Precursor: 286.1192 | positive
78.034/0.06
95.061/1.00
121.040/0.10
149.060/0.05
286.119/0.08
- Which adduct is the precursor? [M+H]+
- Formula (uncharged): C15H15N3O3
- Note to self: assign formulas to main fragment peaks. 149.060 C9H9O2+, 121.040 C6H5N2O+, 95.061 C5H7N2+, 78.034 C5H4N+
- Substructure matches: urea, benzene ring, pyridine
- Any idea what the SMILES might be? O=C(NCc1cccc2c1OCCO2)Nc1ccncc1
- MS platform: Bruker timsTOF Pro 2
- Which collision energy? 20/40/60 eV combined
- Collision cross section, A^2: 170.9
